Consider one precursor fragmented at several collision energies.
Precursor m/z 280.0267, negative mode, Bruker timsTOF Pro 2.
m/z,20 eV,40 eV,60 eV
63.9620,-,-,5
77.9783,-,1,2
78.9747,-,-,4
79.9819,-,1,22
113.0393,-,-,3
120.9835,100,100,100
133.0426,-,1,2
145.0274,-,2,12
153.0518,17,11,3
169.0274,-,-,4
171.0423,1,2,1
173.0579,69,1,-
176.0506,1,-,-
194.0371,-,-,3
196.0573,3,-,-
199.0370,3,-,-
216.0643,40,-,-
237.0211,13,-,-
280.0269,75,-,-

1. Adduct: [M-H]-
2. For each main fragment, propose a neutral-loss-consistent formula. 237.0211 C9H8F3O2S-, 145.0274 C7H4F3-, 120.9835 C2H3NO3S-
3. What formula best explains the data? C10H10F3NO3S
4. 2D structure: NC(=O)CS(=O)(=O)Cc1cccc(C(F)(F)F)c1
